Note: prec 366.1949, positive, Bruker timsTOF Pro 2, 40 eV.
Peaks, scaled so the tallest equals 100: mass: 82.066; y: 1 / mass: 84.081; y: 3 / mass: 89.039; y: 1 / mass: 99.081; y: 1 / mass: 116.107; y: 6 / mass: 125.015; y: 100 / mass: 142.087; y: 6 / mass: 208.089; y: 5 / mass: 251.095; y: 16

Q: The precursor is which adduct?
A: [M+H]+
Q: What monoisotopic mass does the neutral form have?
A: 365.1870
Q: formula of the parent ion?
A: C19H29ClN3O2+
Q: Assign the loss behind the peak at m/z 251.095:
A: C6H13NO
Q: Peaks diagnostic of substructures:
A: 125.015 = chlorobenzyl, 84.081 = tetrahydropyridinium (piperidine type)
Q: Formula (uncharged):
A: C19H28ClN3O2
Q: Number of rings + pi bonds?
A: 7
Q: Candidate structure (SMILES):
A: COCC1CCN(C(=O)NC2CCN(Cc3ccc(Cl)cc3)CC2)C1
